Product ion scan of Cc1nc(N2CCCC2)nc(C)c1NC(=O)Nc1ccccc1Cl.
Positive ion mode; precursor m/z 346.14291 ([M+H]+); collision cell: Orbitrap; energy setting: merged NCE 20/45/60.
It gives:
big peaks [over 30%]: [346.14203 [C17H21ClN5O+],219.12403 [C11H15N4O+],177.07708 [C8H9N4O+]]
mid-size peaks [5 to 30%]: [217.10852 [C11H13N4O+]]
small peaks [up to 5%]: [193.14459 [C10H17N4+],165.07704 [C7H9N4O+],55.05404 [C4H7+],191.12904 [C10H15N4+]]
